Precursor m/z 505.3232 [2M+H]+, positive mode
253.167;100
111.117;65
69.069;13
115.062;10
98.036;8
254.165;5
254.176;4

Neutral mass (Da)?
252.1586
Neutral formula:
C12H20N4O2
Fragmentation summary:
253.167 C12H21N4O2+, 115.062 C3H7N4O+, 111.117 C8H15+, 98.036 C3H4N3O+, 69.069 C5H9+
Can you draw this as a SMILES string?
C1(C)(C(=O)NCc2nnc(N)o2)CCCCCC1
What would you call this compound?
N-[(5-amino-1,3,4-oxadiazol-2-yl)methyl]-1-methylcycloheptane-1-carboxamide
Instrument:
Bruker timsTOF Pro 2
Energy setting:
20/40/60 eV combined
Collision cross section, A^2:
230.7
